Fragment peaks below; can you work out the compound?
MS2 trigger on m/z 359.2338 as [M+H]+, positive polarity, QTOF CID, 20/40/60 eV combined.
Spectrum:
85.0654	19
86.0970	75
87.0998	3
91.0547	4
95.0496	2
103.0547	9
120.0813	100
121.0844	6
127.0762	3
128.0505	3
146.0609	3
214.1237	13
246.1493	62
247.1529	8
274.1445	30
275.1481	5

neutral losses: C5H11N (piperidine) to 274.1445
formula: C21H30N2O3
name: 2-(1-methoxycyclobutyl)-N-[1-oxo-3-phenyl-1-(piperidin-1-yl)propan-2-yl]acetamide
smiles: COC1(CC(=O)NC(Cc2ccccc2)C(=O)N2CCCCC2)CCC1
